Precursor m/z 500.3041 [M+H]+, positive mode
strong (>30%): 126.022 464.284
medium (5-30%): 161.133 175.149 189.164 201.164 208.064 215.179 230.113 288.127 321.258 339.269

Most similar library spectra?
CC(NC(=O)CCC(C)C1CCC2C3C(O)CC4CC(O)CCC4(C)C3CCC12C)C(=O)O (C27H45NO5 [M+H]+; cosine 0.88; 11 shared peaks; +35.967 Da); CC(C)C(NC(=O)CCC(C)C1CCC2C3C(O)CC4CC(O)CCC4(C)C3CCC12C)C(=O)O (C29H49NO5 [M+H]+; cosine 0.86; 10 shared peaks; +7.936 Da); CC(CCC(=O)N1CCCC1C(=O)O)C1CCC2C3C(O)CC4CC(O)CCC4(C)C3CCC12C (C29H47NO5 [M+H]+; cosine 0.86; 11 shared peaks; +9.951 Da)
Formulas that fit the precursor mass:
C26H45NO6S (+0.1 ppm), C23H46FNO7S (-2.2 ppm), C25H40F3N5S (+2.3 ppm); 51 CHNOPSFCl formulas within 5 ppm
Composition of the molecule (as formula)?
C26H45NO6S
Which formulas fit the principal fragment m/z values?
464.284 C26H42NO4S+; 339.269 C24H35O+; 208.064 C7H14NO4S+; 201.164 C15H21+; 126.022 C2H8NO3S+
Which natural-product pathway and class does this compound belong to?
Terpenoids; Steroids; Cholane steroids
Suggested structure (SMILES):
CC(CCC(=O)NCCS(=O)(=O)O)C1CCC2C3C(O)CC4CC(O)CCC4(C)C3CCC12C
Known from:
Homo sapiens
Instrument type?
Orbitrap ID-X
CE:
20% (normalized)
